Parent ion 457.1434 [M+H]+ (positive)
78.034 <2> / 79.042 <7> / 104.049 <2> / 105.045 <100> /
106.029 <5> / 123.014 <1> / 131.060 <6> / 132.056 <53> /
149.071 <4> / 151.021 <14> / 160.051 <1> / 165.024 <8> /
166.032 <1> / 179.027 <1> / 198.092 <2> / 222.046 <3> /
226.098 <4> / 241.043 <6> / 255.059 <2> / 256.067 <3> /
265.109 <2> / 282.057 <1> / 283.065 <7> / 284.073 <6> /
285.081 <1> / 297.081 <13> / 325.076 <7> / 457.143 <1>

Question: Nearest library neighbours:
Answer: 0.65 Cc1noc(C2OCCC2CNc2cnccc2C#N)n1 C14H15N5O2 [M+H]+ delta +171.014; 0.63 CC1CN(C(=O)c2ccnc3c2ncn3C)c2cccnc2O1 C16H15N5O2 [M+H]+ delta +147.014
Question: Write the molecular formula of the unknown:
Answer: C24H20N6O2S
Question: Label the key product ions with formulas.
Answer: 297.081 C15H13N4OS+, 283.065 C14H11N4OS+, 79.042 C5H5N+
Question: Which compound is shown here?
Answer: JW74
Question: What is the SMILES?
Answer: COc1ccc(-n2c(SCc3nc(-c4ccc(C)cc4)no3)nnc2-c2ccncc2)cc1
Question: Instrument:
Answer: Orbitrap ID-X
Question: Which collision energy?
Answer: NCE 45%
